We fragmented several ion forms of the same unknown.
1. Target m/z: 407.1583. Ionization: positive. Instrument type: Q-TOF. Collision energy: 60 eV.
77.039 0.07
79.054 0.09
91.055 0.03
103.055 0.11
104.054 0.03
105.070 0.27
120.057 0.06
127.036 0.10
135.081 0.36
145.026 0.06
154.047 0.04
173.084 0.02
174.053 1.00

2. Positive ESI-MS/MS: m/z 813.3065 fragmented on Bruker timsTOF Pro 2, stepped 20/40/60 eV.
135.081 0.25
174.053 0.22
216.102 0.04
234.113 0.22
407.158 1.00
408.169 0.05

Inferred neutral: 406.1510 from 407.1583 as [M+H]+, 406.1496 from 813.3065 as [2M+H]+
1. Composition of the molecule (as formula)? C21H21F3N2O3
2. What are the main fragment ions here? from the [2M+H]+ precursor, 407.158 C21H22F3N2O3+, 216.102 C13H14NO2+, 174.053 C8H7F3N+
3. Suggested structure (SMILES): COc1ccc(CCNC(=O)C2CC(=O)N(c3cccc(C(F)(F)F)c3)C2)cc1
